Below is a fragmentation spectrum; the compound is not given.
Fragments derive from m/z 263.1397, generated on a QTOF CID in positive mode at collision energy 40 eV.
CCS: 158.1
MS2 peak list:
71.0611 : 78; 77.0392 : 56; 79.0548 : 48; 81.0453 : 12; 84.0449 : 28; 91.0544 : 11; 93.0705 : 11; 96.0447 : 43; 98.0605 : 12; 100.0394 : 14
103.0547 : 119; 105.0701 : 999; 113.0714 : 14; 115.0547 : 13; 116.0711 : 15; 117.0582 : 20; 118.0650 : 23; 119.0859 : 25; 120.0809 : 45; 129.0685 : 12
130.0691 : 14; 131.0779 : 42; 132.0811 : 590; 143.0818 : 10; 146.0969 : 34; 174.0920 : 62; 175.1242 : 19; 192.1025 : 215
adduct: [M+H]+
formula: C14H18N2O3
smiles: O=C1NCCN(CCC(=O)O)C1c1ccccc1C
